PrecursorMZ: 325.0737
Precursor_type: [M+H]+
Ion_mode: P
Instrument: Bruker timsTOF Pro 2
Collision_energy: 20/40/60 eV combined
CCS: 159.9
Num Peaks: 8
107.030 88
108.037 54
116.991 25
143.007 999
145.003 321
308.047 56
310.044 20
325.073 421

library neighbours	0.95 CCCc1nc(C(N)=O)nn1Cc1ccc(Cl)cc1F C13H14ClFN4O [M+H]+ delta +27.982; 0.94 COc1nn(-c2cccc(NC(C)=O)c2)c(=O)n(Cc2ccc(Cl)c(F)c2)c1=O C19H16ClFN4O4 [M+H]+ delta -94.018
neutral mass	324.0653
formula	C13H13ClF4N2O
fragments	308.047 C13H11ClF4NO+; 108.037 C7H5F+; 107.030 C7H4F+
smiles	NC(=O)C1CN(Cc2c(F)cccc2Cl)CC1C(F)(F)F
